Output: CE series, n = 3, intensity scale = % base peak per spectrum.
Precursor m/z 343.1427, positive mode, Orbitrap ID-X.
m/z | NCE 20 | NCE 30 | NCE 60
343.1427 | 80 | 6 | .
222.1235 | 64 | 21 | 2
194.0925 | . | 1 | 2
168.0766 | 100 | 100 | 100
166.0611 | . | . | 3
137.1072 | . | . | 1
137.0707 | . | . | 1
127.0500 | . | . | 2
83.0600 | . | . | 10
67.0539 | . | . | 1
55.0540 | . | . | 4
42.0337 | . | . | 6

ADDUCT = [M+H]+
FRAGMENTS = 222.1235 C11H16N3O2+, 168.0766 C7H10N3O2+, 83.0600 C4H7N2+
FORMULA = C14H22N4O4S
SMILES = Cn1cc(N2CCC(NS(=O)(=O)C3CC3)CC2)c(=O)n(C)c1=O
